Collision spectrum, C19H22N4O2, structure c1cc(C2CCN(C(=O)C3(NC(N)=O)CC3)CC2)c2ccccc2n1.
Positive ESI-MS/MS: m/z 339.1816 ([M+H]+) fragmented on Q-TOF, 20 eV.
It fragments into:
99.056(3) 127.051(18) 213.139(100) 296.176(37) 322.156(14) 339.182(86)
